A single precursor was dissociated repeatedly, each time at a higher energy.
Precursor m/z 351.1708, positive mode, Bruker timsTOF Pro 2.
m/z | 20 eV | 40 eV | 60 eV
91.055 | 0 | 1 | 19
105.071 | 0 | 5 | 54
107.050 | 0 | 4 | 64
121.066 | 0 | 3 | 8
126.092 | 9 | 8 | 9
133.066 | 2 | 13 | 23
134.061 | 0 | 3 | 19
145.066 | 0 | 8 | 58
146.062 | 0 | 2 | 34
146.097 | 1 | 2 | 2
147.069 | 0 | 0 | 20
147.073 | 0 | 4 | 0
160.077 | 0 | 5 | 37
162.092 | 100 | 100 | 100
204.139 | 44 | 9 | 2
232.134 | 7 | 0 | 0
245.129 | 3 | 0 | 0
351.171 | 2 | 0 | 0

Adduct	[M+H]+
Fragments	204.139 C13H18NO+, 162.092 C10H12NO+, 160.077 C10H10NO+, 147.069 C9H9NO+, 146.062 C9H8NO+, 145.066 C10H9O+, 134.061 C8H8NO+, 133.066 C9H9O+
Formula	C21H22N2O3
Smiles	CC1COc2ccccc2CN1C(=O)C(C)(C)Oc1ccc(C#N)cc1
Name	4-{[2-methyl-1-(3-methyl-2,3,4,5-tetrahydro-1,4-benzoxazepin-4-yl)-1-oxopropan-2-yl]oxy}benzonitrile
